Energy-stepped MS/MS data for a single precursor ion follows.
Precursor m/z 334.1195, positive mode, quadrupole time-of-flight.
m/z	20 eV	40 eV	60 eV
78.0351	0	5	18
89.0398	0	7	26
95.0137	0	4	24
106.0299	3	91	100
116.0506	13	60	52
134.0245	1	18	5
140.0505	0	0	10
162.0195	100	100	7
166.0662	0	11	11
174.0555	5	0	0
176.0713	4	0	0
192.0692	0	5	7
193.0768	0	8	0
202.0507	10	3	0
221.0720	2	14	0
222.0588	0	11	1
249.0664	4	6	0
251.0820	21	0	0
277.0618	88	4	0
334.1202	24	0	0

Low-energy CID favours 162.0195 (C8H4NO3+), whereas high-energy CID favours 106.0299 (C6H4NO+).
Q: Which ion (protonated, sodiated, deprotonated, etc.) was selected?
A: [M+H]+
Q: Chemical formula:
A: C19H15N3O3
Q: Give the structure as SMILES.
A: c1(C#N)ccc(CN(CC=C)C(=O)c2ncoc2-c2ccco2)cc1
